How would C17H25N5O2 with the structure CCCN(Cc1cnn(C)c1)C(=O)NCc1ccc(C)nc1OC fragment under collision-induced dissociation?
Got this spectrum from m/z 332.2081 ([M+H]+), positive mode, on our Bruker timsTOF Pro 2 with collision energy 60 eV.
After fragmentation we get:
{"mz_values": [72.081, 77.039, 79.055, 80.050, 92.050, 93.057, 95.061, 106.066, 108.081, 109.053, 124.076, 136.076, 179.081],
 "intensity_values": [2.2, 19.8, 26.2, 3.0, 6.5, 5.9, 55.2, 100.0, 23.5, 8.2, 5.4, 24.8, 2.9]}
Collision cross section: 180.3
